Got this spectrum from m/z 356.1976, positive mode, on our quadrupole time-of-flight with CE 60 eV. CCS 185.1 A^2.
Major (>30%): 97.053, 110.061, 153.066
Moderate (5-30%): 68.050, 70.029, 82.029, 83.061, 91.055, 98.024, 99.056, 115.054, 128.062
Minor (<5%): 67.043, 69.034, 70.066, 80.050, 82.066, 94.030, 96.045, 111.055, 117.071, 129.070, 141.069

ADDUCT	[M+H]+
NEUTRAL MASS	355.1896
FORMULA	C20H25N3O3
SMILES	Cc1cc(CCNC(=O)N2CC3(CCOCC3)C2c2ccccc2)on1
